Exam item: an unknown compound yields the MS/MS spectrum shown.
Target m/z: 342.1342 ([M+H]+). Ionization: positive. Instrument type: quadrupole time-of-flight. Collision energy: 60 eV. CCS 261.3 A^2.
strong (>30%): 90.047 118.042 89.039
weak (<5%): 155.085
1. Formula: C19H19NO5
2. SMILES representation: O=C(O)C1CN(C(=O)c2ccc(COc3ccccc3)cc2)CCO1
3. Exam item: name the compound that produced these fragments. 4-[4-(phenoxymethyl)benzoyl]morpholine-2-carboxylic acid
